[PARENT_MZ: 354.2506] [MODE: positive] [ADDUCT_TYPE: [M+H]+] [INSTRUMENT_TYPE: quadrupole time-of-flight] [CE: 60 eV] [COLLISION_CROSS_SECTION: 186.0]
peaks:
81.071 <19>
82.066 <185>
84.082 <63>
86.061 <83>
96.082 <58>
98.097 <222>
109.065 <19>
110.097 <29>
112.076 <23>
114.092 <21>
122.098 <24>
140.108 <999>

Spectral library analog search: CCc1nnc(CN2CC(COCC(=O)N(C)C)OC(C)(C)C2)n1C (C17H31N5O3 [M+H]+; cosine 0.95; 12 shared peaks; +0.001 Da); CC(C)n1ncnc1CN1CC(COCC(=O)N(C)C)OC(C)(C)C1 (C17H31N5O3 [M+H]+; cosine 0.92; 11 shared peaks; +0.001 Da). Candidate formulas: C14H32FN5O4 (-1.4 ppm), C17H31N5O3 (+1.8 ppm), C15H36N3O4P (-2.9 ppm), C14H35N5O3S (-7.7 ppm); 16 CHNOPSFCl formulas within 10 ppm. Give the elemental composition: C17H31N5O3. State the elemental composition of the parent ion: C17H32N5O3+. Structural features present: amide, tertiary amine, morpholine. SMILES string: C(c1nnc(C)n1CC)N1CC(COCC(=O)N(C)C)OC(C)(C)C1.
